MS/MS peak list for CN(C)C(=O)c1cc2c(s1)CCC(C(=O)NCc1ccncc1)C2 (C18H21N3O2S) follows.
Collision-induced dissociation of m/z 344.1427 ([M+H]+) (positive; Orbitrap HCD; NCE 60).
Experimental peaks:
163.0211/1.00
191.0161/0.15
135.0261/0.11
72.0443/0.09
109.0759/0.08
91.0541/0.04
92.0493/0.03
137.0418/0.03
